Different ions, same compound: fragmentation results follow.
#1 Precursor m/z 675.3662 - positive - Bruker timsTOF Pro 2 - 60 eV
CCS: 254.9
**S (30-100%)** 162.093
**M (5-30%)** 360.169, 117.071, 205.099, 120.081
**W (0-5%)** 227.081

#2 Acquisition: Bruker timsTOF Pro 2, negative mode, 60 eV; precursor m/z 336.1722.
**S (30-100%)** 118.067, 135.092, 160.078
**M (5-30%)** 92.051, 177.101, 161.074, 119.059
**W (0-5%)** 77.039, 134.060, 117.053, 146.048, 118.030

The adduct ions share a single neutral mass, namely 337.1795 from 675.3662 as [2M+H]+; 337.1795 from 336.1722 as [M-H]-.
Q: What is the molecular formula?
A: C20H23N3O2
Q: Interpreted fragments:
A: from the [2M+H]+ precursor, 162.093 C10H12NO+; 120.081 C8H10N+; 117.071 C9H9+
Q: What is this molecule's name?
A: N-[3-(1-{[(2,3-dihydro-1H-inden-1-yl)carbamoyl]amino}ethyl)phenyl]acetamide
Q: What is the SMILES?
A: c12ccccc1C(NC(=O)NC(C)c1cccc(NC(C)=O)c1)CC2
